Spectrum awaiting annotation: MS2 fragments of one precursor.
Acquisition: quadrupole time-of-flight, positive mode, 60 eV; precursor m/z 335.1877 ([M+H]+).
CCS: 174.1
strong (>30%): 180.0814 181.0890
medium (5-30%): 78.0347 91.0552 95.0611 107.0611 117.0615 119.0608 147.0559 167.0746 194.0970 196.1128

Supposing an [M+H]+ ion, M works out to 335.1877 - 1.0073 = 334.1804 Da.
Taking C20H22N4O from the 30 candidates at 10 ppm (+3.2 ppm error, RDBE 12).
Fragment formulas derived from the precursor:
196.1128 C14H14N+, loss of C6H9N3O
194.0970 C14H12N+, loss of C6H11N3O
181.0890 C13H11N+, loss of C7H12N3O
180.0814 C13H10N+, loss of C7H13N3O
119.0608 C7H7N2+, loss of C13H16N2O
107.0611 C6H7N2+, loss of C14H16N2O
95.0611 C5H7N2+, loss of C15H16N2O
Substructures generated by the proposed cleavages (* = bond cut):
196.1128 *C(Cc1ccc(C)cc1)c1ccccn1
194.0970 *C(Cc1ccc(C)cc1)c1ccccn1
181.0890 *c1ccc(CC(*)c2ccccn2)cc1
180.0814 *c1ccc(CC(*)c2ccccn2)cc1
Structure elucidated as Cc1ccc(CC(NC(=O)C(C)n2cccn2)c2ccccn2)cc1; its formula is C20H22N4O.
